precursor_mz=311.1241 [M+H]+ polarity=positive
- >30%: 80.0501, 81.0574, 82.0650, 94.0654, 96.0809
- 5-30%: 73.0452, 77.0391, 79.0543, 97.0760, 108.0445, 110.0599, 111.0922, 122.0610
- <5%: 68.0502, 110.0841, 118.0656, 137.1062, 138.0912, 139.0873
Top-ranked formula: C12H20F2N2O3S
Can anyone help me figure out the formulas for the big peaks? 96.0809 C6H10N+; 94.0654 C6H8N+; 81.0574 C5H7N+
Neutral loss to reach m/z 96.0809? C6H11F2NO3S
Candidate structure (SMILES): Cc1noc(C)c1CC(C)NS(=O)(=O)CCC(C)(F)F
Instrument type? Bruker timsTOF Pro 2
Collision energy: 60 eV
CCS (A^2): 163.4
